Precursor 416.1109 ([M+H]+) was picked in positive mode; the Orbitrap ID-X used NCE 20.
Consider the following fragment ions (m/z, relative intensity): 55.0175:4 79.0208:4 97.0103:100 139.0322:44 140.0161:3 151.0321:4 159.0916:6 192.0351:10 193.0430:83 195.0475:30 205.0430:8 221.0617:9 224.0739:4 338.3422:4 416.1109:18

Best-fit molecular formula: C20H21N3O3S2. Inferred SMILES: O=S(=O)(c1ccc2c(c1)CCCC2)N1CC(c2nc(Cc3cccs3)no2)C1.
